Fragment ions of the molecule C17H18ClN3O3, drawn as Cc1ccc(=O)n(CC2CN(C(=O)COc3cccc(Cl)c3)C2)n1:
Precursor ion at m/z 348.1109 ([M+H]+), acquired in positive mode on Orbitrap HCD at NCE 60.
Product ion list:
55.0541, 20 C4H7+ | 68.0493, 20 C4H6N+ | 69.0333, 42 C4H5O+ | 70.0650, 26 C4H8N+ | 82.0650, 46 C5H8N+ | 111.0552, 87 C5H7N2O+ | 111.0677, 100 C6H9NO+ | 123.0551, 50 C6H7N2O+ | 135.0915, 56 C8H11N2+ | 141.0100, 50 C7H6ClO+ | 149.0708, 24 C8H9N2O+ | 163.0865, 42 C9H11N2O+
